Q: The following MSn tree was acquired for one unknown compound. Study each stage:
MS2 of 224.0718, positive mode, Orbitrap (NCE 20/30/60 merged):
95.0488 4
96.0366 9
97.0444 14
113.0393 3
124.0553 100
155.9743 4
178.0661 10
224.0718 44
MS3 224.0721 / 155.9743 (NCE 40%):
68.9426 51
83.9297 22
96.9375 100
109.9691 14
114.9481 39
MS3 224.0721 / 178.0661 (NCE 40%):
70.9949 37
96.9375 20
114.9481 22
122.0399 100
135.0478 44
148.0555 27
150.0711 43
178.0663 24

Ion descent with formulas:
C11H11FNO3+, minus CH2O2 gives C10H9FNO+
- How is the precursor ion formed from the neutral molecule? [M+H]+
- Which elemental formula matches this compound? C11H10FNO3
- Write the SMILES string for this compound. O=C(O)C1CC(=O)N(c2cccc(F)c2)C1
